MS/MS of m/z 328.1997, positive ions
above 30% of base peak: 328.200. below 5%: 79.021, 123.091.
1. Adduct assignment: [M+Na]+
2. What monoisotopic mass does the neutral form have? 305.2103
3. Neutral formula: C17H27N3O2
4. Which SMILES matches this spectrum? CCN(CC)C(=O)C1C2CCC1(c1ccnn1CCOC)C2
5. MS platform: Orbitrap ID-X
6. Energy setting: NCE 20
